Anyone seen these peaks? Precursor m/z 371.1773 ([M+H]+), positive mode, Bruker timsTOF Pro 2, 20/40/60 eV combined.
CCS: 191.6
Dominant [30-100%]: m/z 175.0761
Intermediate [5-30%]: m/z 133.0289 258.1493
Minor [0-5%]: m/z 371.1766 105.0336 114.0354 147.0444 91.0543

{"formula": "C21H23FN2O3", "smiles": "CC1(C)COc2c(C(=O)N3CCC(Oc4ncccc4F)CC3)cccc21"}
